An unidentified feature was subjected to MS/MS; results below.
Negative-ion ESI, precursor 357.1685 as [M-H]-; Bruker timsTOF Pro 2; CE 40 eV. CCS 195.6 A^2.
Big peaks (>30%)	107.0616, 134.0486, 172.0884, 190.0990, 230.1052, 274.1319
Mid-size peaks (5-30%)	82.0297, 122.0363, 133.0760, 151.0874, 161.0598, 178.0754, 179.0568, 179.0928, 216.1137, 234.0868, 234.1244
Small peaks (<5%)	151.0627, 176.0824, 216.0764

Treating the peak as [M-H]- leaves a neutral of 357.1685 + 1.0073 = 358.1758 Da.
Within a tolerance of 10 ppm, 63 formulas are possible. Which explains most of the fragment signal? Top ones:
C17H22N6O3 +1.2 ppm, 100%
C17H30N2O2S2 +2.5 ppm, 100%
C15H27N4O4P -3.4 ppm, 99%
C11H23N10O2P +4.1 ppm, 100%
C16H26N2O7 +5.0 ppm, 100%
No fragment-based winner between C17H22N6O3 and C16H26N2O7; C17H22N6O3 is assigned (+1.2 ppm, RDBE 10).
Assign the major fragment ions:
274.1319 C13H16N5O2-, loss of C4H5NO
230.1052 C11H12N5O-, loss of C6H9NO2
190.0990 C10H12N3O-, loss of C7H9N3O2
172.0884 C10H10N3-, loss of C7H11N3O3
107.0616 C6H7N2-, loss of C11H14N4O3
Compound: CC1Cc2c(C(=O)N3CCN(c4cnn(C)c4)C(=O)C3)n[nH]c2C(C)O1; Formula: C17H22N6O3
